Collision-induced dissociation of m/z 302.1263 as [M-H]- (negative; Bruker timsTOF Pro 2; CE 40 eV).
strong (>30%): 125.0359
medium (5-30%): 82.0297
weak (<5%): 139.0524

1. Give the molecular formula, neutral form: C14H17N5O3
2. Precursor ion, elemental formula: C14H16N5O3-
3. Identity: N-{5H,6H,7H,8H-imidazo[1,2-a]pyridin-6-yl}-2-(3-methyl-2,4-dioxo-1,2,3,4-tetrahydropyrimidin-1-yl)acetamide
4. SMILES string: C1C(NC(=O)Cn2ccc(=O)n(C)c2=O)CCc2nccn21
